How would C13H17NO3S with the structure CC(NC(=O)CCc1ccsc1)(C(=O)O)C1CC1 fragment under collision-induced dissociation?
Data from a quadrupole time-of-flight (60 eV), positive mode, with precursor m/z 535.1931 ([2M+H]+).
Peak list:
67.0556:100 84.0815:284 97.0113:507 111.0267:999 112.0774:183 113.0608:500 130.0860:184 139.0198:151 191.0509:87
